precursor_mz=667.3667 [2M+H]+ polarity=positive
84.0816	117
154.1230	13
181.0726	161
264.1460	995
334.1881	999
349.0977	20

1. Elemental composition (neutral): C16H23N5O3
2. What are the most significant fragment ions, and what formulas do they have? 334.1881 C16H24N5O3+; 264.1460 C12H18N5O2+; 181.0726 C7H9N4O2+
3. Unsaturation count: 8
4. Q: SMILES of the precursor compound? CC(C)C(=O)N1CCC(Nc2c(C#N)c(=O)n(C)c(=O)n2C)CC1
5. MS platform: Bruker timsTOF Pro 2
6. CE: stepped 20/40/60 eV
7. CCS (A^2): 236.7
